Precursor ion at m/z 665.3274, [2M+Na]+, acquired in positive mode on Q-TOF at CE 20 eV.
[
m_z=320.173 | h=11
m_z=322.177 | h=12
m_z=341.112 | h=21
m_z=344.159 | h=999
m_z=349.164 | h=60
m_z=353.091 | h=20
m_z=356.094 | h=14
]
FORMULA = C16H23N3O4
FRAGMENTS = 344.159 C16H23N3NaO4+
